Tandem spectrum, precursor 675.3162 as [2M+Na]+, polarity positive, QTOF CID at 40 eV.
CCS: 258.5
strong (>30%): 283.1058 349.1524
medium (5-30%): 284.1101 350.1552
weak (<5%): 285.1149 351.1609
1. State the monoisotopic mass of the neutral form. 326.1630
2. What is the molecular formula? C19H22N2O3
3. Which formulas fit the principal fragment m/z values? 349.1524 C19H22N2NaO3+; 283.1058 C14H16N2NaO3+
4. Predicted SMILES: COc1ccc(NC(=O)C2CC3C=CC2C3)c(C(=O)NC2CC2)c1
5. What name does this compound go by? N-[2-(cyclopropylcarbamoyl)-4-methoxyphenyl]bicyclo[2.2.1]hept-5-ene-2-carboxamide
